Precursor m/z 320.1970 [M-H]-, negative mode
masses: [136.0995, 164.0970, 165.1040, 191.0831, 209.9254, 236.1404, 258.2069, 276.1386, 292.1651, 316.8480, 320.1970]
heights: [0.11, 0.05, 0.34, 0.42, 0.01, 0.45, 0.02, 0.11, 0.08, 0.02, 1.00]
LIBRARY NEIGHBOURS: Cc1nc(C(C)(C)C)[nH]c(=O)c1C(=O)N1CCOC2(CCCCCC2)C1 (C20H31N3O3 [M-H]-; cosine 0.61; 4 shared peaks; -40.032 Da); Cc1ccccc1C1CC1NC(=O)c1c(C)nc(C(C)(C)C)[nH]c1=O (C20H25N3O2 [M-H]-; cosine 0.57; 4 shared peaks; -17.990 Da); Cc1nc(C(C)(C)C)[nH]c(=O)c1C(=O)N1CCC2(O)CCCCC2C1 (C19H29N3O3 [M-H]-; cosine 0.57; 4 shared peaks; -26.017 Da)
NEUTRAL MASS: 321.2052
FORMULA: C17H27N3O3
PRECURSOR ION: C17H26N3O3-
FRAGMENTS: 292.1651 C15H22N3O3-, 276.1386 C14H18N3O3-, 236.1404 C12H18N3O2-, 191.0831 C10H11N2O2-, 165.1040 C9H13N2O-, 164.0970 C9H12N2O-
GROUPS: amide, pyrimidine
SMILES: CCN(CC1CCCO1)C(=O)c1c(C)nc(C(C)(C)C)[nH]c1=O
INSTRUMENT: Bruker timsTOF Pro 2
COLLISION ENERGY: 40 eV
CCS: 263.4
